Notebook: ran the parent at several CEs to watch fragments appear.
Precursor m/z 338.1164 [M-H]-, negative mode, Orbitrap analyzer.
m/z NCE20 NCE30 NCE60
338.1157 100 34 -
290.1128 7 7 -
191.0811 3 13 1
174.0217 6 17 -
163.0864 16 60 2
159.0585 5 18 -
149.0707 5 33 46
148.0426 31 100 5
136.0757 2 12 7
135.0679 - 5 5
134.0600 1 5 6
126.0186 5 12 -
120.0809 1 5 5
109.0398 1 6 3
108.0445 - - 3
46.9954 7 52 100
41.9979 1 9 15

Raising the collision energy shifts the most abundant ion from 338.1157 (C15H20N3O4S-) to 46.9954 (CH3S-).
{"fragments": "191.0811 C10H11N2O2-; 174.0217 C6H8NO3S-; 163.0864 C9H11N2O-; 149.0707 C8H9N2O-; 148.0426 C5H10NO2S-; 126.0186 C5H4NO3-; 46.9954 CH3S-; 41.9979 CNO-", "formula": "C15H21N3O4S", "smiles": "CSCCC(NC(=O)Cn1nc2c(cc1=O)CCCC2)C(=O)O"}
